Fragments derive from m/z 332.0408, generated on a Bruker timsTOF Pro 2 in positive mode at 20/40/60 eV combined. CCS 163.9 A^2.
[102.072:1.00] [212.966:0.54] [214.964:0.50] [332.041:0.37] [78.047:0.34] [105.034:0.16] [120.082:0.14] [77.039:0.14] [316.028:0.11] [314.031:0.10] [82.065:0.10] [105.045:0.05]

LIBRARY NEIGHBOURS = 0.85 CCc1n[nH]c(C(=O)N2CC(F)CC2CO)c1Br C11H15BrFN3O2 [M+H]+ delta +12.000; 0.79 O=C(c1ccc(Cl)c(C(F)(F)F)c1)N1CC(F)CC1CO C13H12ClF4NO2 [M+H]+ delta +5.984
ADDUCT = [M+H]+
NEUTRAL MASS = 331.0332
FORMULA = C12H15BrFN3O2
FRAGMENTS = 314.031 C12H14BrFN3O+, 212.966 C7H6BrN2O+, 120.082 C5H11FNO+, 102.072 C5H9FN+, 82.065 C5H8N+
SMILES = O=C(c1[nH]nc(C2CC2)c1Br)N1CC(F)CC1CO
